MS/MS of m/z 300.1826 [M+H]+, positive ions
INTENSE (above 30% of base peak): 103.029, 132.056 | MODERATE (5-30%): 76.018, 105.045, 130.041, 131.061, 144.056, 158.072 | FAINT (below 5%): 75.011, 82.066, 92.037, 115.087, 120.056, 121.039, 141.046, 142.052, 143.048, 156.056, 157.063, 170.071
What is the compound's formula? C16H21N5O. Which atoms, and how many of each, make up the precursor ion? C16H22N5O+. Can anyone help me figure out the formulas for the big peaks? 158.072 C9H8N3+; 132.056 C7H6N3+; 103.029 C6H3N2+. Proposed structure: CCN1CCN(C2CCN(c3ccc(C#N)cn3)CC2)C1=O. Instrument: Bruker timsTOF Pro 2. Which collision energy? 60 eV. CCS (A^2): 171.1.
